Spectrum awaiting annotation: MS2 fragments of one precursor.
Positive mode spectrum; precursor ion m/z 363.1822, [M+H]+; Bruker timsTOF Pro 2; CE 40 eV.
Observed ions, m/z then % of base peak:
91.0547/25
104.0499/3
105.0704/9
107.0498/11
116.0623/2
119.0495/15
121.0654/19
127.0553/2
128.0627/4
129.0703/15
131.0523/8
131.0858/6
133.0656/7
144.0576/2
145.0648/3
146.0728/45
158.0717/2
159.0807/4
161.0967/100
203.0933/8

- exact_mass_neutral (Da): 362.1743
- Composition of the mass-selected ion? C21H23N4O2+
- What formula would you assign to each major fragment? 161.0967 C11H13O+; 146.0728 C8H8N3+; 91.0547 C7H7+
- Ion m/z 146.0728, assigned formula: C8H8N3+
- Which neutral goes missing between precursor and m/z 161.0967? C10H10N4O
- Do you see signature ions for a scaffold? 91.0547 = benzyl/tropylium
- Molecular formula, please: C21H22N4O2
- What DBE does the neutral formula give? 13
- What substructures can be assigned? amide, methoxy, benzene ring
- Give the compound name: N-[cyclopropyl(4-methoxyphenyl)methyl]-2-(3-phenyl-1H-1,2,4-triazol-1-yl)acetamide
- Structure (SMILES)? COc1ccc(C(NC(=O)Cn2cnc(-c3ccccc3)n2)C2CC2)cc1
